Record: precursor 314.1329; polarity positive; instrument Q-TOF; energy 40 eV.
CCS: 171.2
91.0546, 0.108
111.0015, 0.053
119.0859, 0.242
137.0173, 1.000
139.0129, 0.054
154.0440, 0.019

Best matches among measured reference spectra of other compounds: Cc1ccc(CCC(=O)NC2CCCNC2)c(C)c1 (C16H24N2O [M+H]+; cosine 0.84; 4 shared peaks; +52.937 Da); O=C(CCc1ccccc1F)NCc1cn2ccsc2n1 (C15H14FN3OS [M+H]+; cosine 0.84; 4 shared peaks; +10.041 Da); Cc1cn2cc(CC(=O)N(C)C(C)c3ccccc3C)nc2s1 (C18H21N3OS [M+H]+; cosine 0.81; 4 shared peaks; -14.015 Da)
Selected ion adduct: [M+H]+
exact_mass_neutral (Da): 313.1249
What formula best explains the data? C17H19N3OS
Candidate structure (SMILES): CC(C)(CC(=O)NCc1cn2ccsc2n1)c1ccccc1
What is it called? N-({imidazo[2,1-b][1,3]thiazol-6-yl}methyl)-3-methyl-3-phenylbutanamide
